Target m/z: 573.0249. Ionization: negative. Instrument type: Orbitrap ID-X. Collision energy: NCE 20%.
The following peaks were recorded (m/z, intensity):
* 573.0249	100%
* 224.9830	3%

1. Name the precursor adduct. [M-H]-
2. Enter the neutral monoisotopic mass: 574.0344
3. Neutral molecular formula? C24H19Cl2F3N2O5S
4. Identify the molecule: Anticancer agent 7
5. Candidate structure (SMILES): O=S(=O)(NC1COCC(n2c3ccc(Cl)cc3c3cc(Cl)ccc32)C1O)c1ccc(OC(F)(F)F)cc1
